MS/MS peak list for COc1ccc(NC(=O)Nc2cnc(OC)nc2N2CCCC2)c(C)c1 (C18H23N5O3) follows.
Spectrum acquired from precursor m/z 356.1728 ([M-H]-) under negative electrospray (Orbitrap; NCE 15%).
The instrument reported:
s (> 30 %) | 44.9976 / 193.1085
m (5–30 %) | 121.0525 / 136.0759 / 178.0852
